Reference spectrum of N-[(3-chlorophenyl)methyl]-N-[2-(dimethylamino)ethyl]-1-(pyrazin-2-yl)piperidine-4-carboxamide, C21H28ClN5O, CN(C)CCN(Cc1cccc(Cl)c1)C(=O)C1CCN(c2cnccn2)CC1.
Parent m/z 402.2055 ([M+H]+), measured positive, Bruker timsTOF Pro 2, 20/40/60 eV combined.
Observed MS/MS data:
mz <- c(89.0391, 98.0604, 99.0001, 108.0564, 111.0683, 112.0757, 125.0157, 138.0918, 160.0872, 168.0579, 172.0872, 190.0978, 231.1245, 232.1320, 357.1483, 402.2058)
rel_int <- c(4, 5, 2, 4, 4, 3, 100, 2, 15, 6, 5, 2, 5, 6, 95, 31)
ion <- c("C7H5+", "C5H8NO+", NA, "C5H6N3+", NA, "C6H10NO+", "C7H6Cl+", "C8H12NO+", "C9H10N3+", "C9H11ClN+", "C10H10N3+", "C10H12N3O+", "C12H15N4O+", NA, "C19H22ClN4O+", "C21H29ClN5O+")
CCS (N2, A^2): 204.1
